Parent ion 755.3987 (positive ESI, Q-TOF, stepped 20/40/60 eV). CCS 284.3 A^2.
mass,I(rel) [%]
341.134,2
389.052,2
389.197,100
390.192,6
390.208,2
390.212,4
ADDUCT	[2M+Na]+
FORMULA	C21H26N4O2
RDBE	11
